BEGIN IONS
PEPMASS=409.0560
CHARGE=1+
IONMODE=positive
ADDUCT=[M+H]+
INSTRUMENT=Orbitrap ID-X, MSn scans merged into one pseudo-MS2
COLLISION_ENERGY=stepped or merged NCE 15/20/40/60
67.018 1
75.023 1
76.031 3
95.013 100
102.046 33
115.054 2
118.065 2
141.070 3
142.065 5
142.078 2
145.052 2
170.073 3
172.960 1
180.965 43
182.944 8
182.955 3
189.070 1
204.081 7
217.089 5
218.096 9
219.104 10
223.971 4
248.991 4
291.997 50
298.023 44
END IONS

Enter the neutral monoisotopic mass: 408.0473
Neutral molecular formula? C21H17BrN2O2
Fragment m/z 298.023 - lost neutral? C5H5NO2
Functional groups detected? amide; benzene ring; indole; furan; aryl bromide
Structure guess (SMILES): O=C(NCC(c1ccc(Br)cc1)c1c[nH]c2ccccc12)c1ccco1
